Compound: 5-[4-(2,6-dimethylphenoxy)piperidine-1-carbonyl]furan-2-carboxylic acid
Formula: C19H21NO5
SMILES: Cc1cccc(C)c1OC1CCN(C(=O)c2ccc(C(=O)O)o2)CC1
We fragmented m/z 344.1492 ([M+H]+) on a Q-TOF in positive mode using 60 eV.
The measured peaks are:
high (above 30% of base peak)	139.003 [C6H3O4+] 95.013 [C5H3O2+]
mid (5-30%)	84.081 [C5H10N+] 91.054 [C7H7+]
low (below 5%)	111.008 [C5H3O3+] 150.092 [C9H12NO+]
Ion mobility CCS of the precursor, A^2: 186.9
